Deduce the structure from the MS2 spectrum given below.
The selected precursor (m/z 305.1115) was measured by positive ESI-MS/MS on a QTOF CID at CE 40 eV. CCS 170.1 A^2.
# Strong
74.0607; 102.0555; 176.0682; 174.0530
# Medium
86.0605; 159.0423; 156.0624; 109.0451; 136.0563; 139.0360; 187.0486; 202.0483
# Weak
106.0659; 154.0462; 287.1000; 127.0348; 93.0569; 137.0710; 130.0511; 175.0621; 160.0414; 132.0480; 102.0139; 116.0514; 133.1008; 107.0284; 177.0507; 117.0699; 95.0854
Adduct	[M+H]+
Fragments	176.0682 C8H9F3N+; 102.0555 C4H8NO2+; 74.0607 C3H8NO+
Formula	C13H15F3N2O3
Groups	amide; alcohol; benzene ring; trifluoromethyl
Smiles	C(O)CN(C)C(=O)C(=O)Nc1cccc(CC(F)(F)F)c1
Name	N-(2-hydroxyethyl)-N-methyl-N'-[3-(2,2,2-trifluoroethyl)phenyl]ethanediamide
